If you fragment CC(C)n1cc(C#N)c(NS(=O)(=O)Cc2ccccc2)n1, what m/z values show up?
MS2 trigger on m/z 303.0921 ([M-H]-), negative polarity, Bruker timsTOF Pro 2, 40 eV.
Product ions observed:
[
77.0133 (3) "C4HN2-"
90.0090 (8) "C4N3-"
91.0167 (4)
105.0444 (2) "C6H5N2-"
106.0277 (20)
106.0400 (20)
133.0515 (100) "C6H5N4-"
148.0751 (7)
]
